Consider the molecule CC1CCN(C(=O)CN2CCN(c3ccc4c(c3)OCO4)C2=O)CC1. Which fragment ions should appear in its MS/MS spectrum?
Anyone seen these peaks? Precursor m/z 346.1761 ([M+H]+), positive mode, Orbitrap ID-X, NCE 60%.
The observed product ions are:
- major: 219.0766 [C11H11N2O3+]
- moderate: 56.0493 [C3H6N+] 174.0550 [C10H8NO2+]
- minor: 132.0443 [C8H6NO+] 135.0440 [C8H7O2+] 148.0392 [C8H6NO2+] 162.0549 [C9H8NO2+] 190.0498 [C10H8NO3+]
